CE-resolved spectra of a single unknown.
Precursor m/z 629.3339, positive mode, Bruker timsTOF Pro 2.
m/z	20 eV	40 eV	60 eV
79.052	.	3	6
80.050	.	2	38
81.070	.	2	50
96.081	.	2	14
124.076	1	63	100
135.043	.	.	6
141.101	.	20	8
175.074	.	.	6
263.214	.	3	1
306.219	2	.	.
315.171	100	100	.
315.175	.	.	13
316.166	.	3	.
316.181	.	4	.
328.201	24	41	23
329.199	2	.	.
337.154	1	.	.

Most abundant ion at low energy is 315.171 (C18H23N2O3+); at high energy it is 124.076 (C7H10NO+).
Adduct: [2M+H]+
Fragments: 315.171 C18H23N2O3+, 141.101 C7H13N2O+, 124.076 C7H10NO+, 96.081 C6H10N+, 81.070 C6H9+, 80.050 C5H6N+
Formula: C18H22N2O3
Smiles: O=C(NCC1(c2ccc3c(c2)OCO3)CC1)N1CC2CCC1C2
